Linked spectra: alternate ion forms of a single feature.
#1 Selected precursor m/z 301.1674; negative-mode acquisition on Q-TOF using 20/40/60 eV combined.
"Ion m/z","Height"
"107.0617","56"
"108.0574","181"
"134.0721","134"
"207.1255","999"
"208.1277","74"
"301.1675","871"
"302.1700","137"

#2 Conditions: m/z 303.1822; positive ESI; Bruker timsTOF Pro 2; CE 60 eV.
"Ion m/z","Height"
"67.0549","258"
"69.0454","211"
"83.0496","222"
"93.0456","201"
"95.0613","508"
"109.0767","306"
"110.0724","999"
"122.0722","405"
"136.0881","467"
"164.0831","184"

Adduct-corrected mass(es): 302.1747 from 301.1674 as [M-H]-; 302.1749 from 303.1822 as [M+H]+.
1. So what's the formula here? C16H22N4O2
2. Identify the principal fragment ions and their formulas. from the [M+H]+ precursor, 136.0881 C7H10N3+, 122.0722 C6H8N3+, 110.0724 C5H8N3+, 109.0767 C6H9N2+, 95.0613 C5H7N2+
3. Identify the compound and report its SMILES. Cc1nccc(NC2COCCC2NC(=O)C2CC=CC2)n1
